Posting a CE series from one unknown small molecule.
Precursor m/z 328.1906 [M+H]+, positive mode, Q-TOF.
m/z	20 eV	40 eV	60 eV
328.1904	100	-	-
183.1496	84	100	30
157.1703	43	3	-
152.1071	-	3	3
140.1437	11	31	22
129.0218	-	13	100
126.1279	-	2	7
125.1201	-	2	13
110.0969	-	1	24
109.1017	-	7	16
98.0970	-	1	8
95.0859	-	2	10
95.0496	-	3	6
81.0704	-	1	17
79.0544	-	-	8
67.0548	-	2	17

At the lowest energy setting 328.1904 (C15H27ClN5O+) is the base peak; at the highest, 129.0218 (C5H6ClN2+) is.
1. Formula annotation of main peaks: 183.1496 C10H19N2O+, 157.1703 C9H21N2+, 140.1437 C9H18N+, 129.0218 C5H6ClN2+, 125.1201 C8H15N+, 110.0969 C7H12N+, 109.1017 C8H13+, 81.0704 C6H9+
2. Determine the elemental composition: C15H26ClN5O
3. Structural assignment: CN1CCCC(C)(C)C1CNC(=O)NCc1nn(C)cc1Cl
4. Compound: 3-[(4-chloro-1-methyl-1H-pyrazol-3-yl)methyl]-1-[(1,3,3-trimethylpiperidin-2-yl)methyl]urea
